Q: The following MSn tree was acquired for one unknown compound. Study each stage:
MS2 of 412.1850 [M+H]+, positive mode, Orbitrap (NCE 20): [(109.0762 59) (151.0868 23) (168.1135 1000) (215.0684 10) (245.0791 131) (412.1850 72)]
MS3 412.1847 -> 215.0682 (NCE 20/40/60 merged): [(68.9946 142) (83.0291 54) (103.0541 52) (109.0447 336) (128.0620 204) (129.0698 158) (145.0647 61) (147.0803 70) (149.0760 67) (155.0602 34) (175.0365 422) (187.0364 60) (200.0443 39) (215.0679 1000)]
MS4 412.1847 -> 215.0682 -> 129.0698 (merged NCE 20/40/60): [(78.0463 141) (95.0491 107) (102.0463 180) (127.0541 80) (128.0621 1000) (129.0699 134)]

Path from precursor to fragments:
C20H25F3N3O3+ -(C9H15N3O2)-> C11H10F3O+ -(CHF3O)-> C10H9+
What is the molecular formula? C20H24F3N3O3. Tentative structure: Cc1c(CCC(=O)NC2(c3cccc(OC(F)(F)F)c3)CCOCC2)cnn1C.
